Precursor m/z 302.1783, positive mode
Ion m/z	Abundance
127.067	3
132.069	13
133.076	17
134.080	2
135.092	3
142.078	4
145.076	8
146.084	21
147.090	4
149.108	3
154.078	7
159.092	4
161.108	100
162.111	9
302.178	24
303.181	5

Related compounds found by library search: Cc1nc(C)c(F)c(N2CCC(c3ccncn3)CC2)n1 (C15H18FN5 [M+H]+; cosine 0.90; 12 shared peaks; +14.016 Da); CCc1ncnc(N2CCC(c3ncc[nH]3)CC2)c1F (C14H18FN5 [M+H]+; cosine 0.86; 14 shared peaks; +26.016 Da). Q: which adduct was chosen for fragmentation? [M+H]+. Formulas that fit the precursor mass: C13H21F2N5O (-1.3 ppm), C16H20FN5 (+2.5 ppm), C10H22F3N5O2 (-5.1 ppm), C13H26F3NOS (+7.6 ppm), C13H24FN5S (-8.7 ppm); 14 CHNOPSFCl formulas within 10 ppm. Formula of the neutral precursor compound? C16H20FN5. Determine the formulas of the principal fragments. 161.108 C10H13N2+, 159.092 C10H11N2+, 154.078 C7H9FN3+, 145.076 C9H9N2+, 133.076 C8H9N2+. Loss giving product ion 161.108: C6H8FN3. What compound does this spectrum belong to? 4-ethyl-5-fluoro-6-[4-(4-methylpyrimidin-2-yl)piperidin-1-yl]pyrimidine. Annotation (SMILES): CCc1ncnc(N2CCC(c3nccc(C)n3)CC2)c1F. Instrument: Bruker timsTOF Pro 2. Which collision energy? 40 eV. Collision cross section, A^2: 175.1.
